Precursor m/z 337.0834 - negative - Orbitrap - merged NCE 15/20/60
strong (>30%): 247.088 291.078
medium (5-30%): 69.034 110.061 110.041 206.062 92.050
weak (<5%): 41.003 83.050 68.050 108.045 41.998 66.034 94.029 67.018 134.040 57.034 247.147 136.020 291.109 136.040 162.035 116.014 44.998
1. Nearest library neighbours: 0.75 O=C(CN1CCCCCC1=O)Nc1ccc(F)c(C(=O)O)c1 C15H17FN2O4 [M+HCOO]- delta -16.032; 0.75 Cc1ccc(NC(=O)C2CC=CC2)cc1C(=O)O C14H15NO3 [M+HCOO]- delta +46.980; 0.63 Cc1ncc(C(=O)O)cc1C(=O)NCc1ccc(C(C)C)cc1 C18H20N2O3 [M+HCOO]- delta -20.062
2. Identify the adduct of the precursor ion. [M+HCOO]-
3. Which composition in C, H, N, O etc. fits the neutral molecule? C14H13FN2O4
4. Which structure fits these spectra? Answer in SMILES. Cc1noc(C)c1CC(=O)Nc1ccc(F)c(C(=O)O)c1
